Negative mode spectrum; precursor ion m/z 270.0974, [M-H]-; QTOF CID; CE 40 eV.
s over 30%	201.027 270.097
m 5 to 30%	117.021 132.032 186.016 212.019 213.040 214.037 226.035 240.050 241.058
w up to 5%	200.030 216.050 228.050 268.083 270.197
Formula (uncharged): C11H12F3N5
State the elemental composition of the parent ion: C11H11F3N5-
Assigned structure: [nH]1cnc2nc(C(F)(F)F)nc(N3CCCCC3)c12
